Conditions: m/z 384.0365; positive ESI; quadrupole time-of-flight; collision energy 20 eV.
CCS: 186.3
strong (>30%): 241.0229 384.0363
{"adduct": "[M+H]+", "formula": "C16H9ClF3N3O3", "groups": "amide; phenol; benzene ring; trifluoromethyl; aryl chloride", "smiles": "O=C(Nc1cccc(Cl)c1O)c1ccc(-c2noc(C(F)(F)F)n2)cc1"}
